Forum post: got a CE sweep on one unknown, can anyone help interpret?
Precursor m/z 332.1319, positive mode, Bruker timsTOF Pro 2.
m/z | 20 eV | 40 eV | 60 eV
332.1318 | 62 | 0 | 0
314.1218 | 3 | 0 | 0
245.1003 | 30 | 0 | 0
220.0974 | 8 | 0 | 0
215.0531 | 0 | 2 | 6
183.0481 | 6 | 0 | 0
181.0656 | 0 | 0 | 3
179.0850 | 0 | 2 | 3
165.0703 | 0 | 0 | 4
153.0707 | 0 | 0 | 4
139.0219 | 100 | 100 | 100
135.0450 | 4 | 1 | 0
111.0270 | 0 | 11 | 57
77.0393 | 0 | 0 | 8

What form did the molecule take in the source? [M+H]+. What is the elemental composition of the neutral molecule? C18H21NO3S. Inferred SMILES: COc1cccc(C2CN(C(=O)c3csc(C)c3C)CCO2)c1.
